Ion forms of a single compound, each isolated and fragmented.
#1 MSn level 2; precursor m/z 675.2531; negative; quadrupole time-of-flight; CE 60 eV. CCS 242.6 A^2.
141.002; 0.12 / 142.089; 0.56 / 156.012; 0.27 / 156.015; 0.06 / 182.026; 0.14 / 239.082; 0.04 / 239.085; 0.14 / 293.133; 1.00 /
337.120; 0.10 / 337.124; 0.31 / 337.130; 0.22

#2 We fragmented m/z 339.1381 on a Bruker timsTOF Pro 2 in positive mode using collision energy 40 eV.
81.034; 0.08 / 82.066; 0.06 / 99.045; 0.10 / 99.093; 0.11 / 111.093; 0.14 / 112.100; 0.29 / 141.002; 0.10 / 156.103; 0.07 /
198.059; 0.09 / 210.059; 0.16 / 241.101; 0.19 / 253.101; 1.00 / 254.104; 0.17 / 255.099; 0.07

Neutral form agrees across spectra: 338.1302 from 675.2531 as [2M-H]-, 338.1308 from 339.1381 as [M+H]+.
What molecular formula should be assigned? C16H22N2O4S
Assigned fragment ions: from the [M+H]+ precursor, 253.101 C12H17N2O2S+; 241.101 C11H17N2O2S+; 210.059 C10H12NO2S+; 112.100 C6H12N2+; 111.093 C6H11N2+
SMILES: O=C(O)C1(CN2CCCN(S(=O)(=O)c3ccccc3)CC2)CC1
Compound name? 1-{[4-(benzenesulfonyl)-1,4-diazepan-1-yl]methyl}cyclopropane-1-carboxylic acid
